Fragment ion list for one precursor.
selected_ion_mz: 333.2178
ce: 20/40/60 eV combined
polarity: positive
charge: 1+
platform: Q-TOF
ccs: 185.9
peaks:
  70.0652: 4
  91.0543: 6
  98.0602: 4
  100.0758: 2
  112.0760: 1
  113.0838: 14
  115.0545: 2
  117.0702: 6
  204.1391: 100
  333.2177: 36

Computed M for [M+H]+: 333.2178 - 1.0073 = 332.2105
formula_candidates=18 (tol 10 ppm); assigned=C19H28N2O3; error=+1.6 ppm; rdbe=7
So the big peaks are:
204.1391 C13H18NO+, loss of C6H11NO2
117.0702 C9H9+, loss of C10H20N2O3
113.0838 C6H11NO+, loss of C13H18NO2
98.0602 C5H8NO+, loss of C14H21NO2
91.0543 C7H7+, loss of C12H22N2O3; benzyl/tropylium
Observed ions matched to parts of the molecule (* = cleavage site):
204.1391 *C(C)N1CCOC(Cc2ccccc2)C1
117.0702 *CC(*)Cc1ccccc1
113.0838 *C1CN(C(*)C)CCO1
98.0602 *NCC1CCCO1
Pretty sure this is 2-(2-benzylmorpholin-4-yl)-N-[(oxolan-2-yl)methyl]propanamide, C19H28N2O3, SMILES CC(C(=O)NCC1CCCO1)N1CCOC(Cc2ccccc2)C1.
